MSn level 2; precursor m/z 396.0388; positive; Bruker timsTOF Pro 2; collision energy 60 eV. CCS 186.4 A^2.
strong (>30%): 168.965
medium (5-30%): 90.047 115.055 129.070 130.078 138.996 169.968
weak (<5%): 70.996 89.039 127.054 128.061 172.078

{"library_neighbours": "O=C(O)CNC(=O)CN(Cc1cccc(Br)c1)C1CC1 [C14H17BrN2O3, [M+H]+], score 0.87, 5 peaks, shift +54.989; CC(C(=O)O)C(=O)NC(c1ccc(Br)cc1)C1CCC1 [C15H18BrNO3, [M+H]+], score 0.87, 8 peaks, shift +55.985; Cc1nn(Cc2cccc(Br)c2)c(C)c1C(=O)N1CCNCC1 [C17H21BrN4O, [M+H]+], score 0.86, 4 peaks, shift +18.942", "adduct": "[M+H]+", "formula": "C16H18BrN3O2S", "fragments": "168.965 C7H6Br+, 138.996 C5H3N2OS+, 130.078 C10H10+, 129.070 C10H9+, 90.047 C7H6+", "groups": "methoxy; urea; benzene ring; thiazole; aryl bromide", "smiles": "COCc1csc(NC(=O)N2CC(Cc3ccccc3Br)C2)n1"}
